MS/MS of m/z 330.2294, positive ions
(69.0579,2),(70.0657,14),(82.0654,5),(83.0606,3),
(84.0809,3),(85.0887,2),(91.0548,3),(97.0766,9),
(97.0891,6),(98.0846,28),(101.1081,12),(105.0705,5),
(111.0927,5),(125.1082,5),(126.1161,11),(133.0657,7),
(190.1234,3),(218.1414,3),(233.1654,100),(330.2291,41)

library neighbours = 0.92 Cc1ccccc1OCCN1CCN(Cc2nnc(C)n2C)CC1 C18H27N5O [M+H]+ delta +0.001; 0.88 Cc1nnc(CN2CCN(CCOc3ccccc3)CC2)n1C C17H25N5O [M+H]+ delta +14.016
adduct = [M+H]+
neutral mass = 329.2216
candidate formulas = C10H29ClFN9 (+0.8 ppm), C18H27N5O (+1.7 ppm), C15H28FN5O2 (-1.8 ppm), C17H32ClN3O (-3.8 ppm), C17H31NO5 (+5.8 ppm); 11 CHNOPSFCl formulas within 10 ppm
formula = C18H27N5O
smiles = n1nc(CN2CCN(CCOc3cccc(C)c3)CC2)n(C)c1C
instrument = Bruker timsTOF Pro 2
collision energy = stepped 20/40/60 eV
ccs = 181.6
